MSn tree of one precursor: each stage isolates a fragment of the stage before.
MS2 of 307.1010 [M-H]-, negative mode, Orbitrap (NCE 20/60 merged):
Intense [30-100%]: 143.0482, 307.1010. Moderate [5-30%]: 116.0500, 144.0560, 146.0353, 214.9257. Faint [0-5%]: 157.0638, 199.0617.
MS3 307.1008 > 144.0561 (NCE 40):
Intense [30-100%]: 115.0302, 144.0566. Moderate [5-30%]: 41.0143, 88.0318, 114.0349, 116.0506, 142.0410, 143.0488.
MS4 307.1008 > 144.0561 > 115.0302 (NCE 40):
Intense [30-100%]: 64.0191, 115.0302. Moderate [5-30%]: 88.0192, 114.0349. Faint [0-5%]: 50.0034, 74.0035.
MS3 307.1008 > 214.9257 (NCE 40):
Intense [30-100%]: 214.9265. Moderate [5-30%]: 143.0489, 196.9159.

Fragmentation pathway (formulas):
C14H13F2N4O2- -(C6H7F2NO2)-> C8H6N3- -(CH3N)-> C7H3N2-
formula: C14H14F2N4O2
smiles: O=C(c1ccc(-c2ncn[nH]2)cc1)N1CCOC(C(F)F)C1
